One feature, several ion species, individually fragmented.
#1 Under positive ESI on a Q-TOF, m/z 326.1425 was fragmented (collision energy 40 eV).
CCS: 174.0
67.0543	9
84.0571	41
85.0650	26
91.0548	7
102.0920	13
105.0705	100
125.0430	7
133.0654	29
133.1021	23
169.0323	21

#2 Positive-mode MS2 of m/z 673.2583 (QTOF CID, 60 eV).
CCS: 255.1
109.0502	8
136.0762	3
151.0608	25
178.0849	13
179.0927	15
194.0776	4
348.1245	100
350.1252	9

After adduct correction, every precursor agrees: 325.1352 from 326.1425 as [M+H]+; 325.1345 from 673.2583 as [2M+Na]+.
{"formula": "C16H23NO4S", "fragments": "from the [M+H]+ precursor, 169.0323 C8H9O2S+; 105.0705 C8H9+; 102.0920 C5H12NO+; 85.0650 C5H9O+; 84.0571 C5H8O+", "smiles": "Cc1ccc(S(=O)(=O)C(C)C(=O)NCC2CCCO2)c(C)c1"}
